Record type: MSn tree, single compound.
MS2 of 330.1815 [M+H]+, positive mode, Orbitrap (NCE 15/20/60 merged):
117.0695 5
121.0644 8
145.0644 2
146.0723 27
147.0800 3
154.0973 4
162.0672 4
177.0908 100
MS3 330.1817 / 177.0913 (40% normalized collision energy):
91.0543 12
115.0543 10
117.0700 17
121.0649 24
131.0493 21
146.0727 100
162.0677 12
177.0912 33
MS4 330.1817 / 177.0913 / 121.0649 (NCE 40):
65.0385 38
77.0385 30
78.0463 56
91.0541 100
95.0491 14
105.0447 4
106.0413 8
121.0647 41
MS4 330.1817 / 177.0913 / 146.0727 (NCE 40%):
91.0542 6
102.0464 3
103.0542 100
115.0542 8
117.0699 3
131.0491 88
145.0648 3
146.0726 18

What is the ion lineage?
C18H24N3O3+, minus C7H11N3O gives C11H13O2+, minus C3H4O gives C8H9O+
C18H24N3O3+, minus C7H11N3O gives C11H13O2+, minus CH3O gives C10H10O+
FORMULA	C18H23N3O3
SMILES	COc1cc2c(cc1OC)C(NC(=O)CCCn1cccn1)CC2
